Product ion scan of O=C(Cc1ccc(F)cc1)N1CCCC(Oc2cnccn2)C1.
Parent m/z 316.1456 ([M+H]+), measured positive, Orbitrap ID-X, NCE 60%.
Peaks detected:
55.0539 29
56.0492 105
84.0803 999
109.0443 158
